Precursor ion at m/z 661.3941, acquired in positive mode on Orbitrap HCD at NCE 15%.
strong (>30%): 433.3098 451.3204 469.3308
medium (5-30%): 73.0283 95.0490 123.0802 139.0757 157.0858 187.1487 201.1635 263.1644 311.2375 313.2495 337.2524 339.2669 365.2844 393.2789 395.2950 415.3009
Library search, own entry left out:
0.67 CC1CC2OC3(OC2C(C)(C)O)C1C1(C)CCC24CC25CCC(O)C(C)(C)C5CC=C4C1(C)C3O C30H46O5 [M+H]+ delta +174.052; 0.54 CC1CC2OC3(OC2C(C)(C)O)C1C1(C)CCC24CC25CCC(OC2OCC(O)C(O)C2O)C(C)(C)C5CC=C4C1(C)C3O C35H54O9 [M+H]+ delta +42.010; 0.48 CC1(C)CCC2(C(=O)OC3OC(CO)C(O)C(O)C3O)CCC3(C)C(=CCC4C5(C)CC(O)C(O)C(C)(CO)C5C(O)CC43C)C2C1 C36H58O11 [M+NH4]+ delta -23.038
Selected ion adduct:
[M+H]+
Anyone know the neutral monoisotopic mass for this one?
660.3873
Proposed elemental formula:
C37H56O10
Is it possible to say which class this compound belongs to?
Steroids and steroid derivatives / Cycloartanols and derivatives
Predicted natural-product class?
Terpenoids / Triterpenoids / Cycloartane triterpenoids
Q: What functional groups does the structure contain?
ester, alcohol, glycoside, epoxide, steroid-type tetracycle
Report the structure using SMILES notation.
CC(=O)OC1CC23CC24CCC(OC2OCC(O)C(O)C2O)C(C)(C)C4CCC3C2(C)CC3OC4(CC(C)C3C12C)OCC1(C)OC14
Molecule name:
26-Deoxyactein
